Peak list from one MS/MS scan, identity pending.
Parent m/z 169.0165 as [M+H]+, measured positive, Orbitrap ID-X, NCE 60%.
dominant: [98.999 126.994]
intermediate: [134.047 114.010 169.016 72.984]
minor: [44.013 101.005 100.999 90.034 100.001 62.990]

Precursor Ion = C7H6ClN2O+
Neutral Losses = Cl (a chlorine radical) to 134.047
Formula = C7H5ClN2O
Rdbe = 6
Name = Zoxazolamine
Smiles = c1(N)nc2cc(Cl)ccc2o1
